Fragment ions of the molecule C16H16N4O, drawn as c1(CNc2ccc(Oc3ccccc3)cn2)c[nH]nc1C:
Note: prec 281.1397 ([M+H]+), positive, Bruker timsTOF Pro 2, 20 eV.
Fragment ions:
Large: 199.087 | Medium: 95.061, 187.087
CCS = 169.7
